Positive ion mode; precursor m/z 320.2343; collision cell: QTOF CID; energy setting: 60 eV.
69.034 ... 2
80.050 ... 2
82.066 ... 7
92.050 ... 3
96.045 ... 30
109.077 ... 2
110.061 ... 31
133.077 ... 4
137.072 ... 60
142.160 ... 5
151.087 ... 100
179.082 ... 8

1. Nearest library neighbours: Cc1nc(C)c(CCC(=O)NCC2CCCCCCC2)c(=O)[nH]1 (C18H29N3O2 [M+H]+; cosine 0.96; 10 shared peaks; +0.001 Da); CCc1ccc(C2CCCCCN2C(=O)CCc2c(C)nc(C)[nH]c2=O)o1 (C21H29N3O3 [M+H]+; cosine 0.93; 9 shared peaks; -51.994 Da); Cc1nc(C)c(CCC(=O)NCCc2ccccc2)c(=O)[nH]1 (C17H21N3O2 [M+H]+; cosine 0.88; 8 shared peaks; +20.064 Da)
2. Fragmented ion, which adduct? [M+H]+
3. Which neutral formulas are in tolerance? C11H29N9S (+1.1 ppm), C18H29N3O2 (+3.3 ppm), C15H33N3O2S (-7.3 ppm), C11H26FN9O (+8.1 ppm), C23H29N (-9.3 ppm); 10 CHNOPSFCl formulas within 10 ppm
4. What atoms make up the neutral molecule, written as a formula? C18H29N3O2
5. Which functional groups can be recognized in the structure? amide; pyrimidine
6. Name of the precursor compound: 2,6-dimethyl-5-[3-oxo-3-(4-propylazepan-1-yl)propyl]-3,4-dihydropyrimidin-4-one
7. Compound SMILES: CCCC1CCCN(C(=O)CCc2c(C)nc(C)[nH]c2=O)CC1
